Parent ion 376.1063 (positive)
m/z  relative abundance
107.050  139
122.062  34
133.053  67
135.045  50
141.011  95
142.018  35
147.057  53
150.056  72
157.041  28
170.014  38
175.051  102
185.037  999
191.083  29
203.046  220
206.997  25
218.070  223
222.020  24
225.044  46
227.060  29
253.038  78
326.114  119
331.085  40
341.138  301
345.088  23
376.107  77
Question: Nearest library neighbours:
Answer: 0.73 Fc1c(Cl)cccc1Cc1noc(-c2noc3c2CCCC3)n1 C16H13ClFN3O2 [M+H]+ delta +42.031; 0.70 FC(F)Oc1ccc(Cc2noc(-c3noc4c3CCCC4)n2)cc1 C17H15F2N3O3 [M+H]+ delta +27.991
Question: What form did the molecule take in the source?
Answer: [M+H]+
Question: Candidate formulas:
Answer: C18H18ClN3O4 (+1.2 ppm), C15H19ClFN3O5 (-1.9 ppm), C14H19F5NO3P (-8.7 ppm), C13H14N9O3P (+8.8 ppm), C10H19F2N5O6S (-9.0 ppm); 127 CHNOPSFCl formulas within 10 ppm
Question: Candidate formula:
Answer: C18H18ClN3O4
Question: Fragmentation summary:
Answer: 341.138 C18H19N3O4+; 326.114 C17H16N3O4+; 203.046 C10H7N2O3+; 185.037 C9H10ClO2+; 107.050 C7H7O+
Question: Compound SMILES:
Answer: COc1ccc(Cc2noc(-c3noc4c3CCCC4)n2)c(Cl)c1OC
Question: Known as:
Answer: 3-{3-[(2-chloro-3,4-dimethoxyphenyl)methyl]-1,2,4-oxadiazol-5-yl}-4,5,6,7-tetrahydro-1,2-benzoxazole
Question: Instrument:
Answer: Bruker timsTOF Pro 2
Question: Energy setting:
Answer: 20/40/60 eV combined
Question: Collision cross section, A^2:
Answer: 188.3
